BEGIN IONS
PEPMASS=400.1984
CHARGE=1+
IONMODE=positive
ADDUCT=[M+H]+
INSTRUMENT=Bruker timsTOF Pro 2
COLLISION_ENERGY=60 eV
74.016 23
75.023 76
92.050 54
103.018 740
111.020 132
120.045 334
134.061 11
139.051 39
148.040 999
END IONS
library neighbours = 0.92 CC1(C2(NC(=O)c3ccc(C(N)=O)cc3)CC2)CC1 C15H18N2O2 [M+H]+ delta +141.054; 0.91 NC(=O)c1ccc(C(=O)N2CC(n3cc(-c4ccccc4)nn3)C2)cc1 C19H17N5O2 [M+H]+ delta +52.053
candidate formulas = C20H25N5O4 (+1.2 ppm), C20H33NO3S2 (+2.3 ppm), C20H28ClF2N3O (+5.6 ppm), C12H27ClF5N7 (-6.4 ppm); 77 CHNOPSFCl formulas within 10 ppm
formula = C20H25N5O4
precursor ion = C20H26N5O4+
fragments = 148.040 C8H6NO2+; 120.045 C7H6NO+; 111.020 C4H3N2O2+; 103.018 C7H3O+; 75.023 C6H3+
smiles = CCOc1cc(C(=O)NC2CCN(C(=O)c3ccc(C(N)=O)cc3)CC2C)n[nH]1
